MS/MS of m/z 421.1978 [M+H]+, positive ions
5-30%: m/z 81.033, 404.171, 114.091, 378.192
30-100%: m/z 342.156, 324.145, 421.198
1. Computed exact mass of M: 420.1910
2. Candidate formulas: C22H24N6O3 (-1.1 ppm), C20H34FO4PS (+1.4 ppm), C15H30F2N2O9 (-3.4 ppm), C27H29FOS (-4.3 ppm); 76 CHNOPSFCl formulas within 5 ppm
3. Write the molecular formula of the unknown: C22H24N6O3
4. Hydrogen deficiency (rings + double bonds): 14
5. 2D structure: Nc1c(C(=O)NCc2ccco2)c2nc3ccccc3nc2n1CCN1CCOCC1
6. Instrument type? Orbitrap ID-X
7. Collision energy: 20% (normalized)
